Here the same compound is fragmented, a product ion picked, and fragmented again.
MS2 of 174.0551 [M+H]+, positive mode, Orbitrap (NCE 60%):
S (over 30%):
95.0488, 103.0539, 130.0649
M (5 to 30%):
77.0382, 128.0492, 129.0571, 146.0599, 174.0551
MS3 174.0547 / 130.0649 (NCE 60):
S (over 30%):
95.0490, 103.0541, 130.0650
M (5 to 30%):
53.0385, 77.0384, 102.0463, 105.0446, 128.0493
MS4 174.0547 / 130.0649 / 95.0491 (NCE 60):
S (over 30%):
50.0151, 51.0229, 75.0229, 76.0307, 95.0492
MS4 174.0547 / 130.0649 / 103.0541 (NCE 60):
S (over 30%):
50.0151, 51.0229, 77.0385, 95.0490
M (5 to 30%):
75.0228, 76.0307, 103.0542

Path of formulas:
C10H8NO2+, minus CO2 gives C9H8N+, minus CHN gives C8H7+
formula	C10H7NO2
smiles	O=C(O)c1cccc2ncccc12
name	Quinoline-5-carboxylic acid
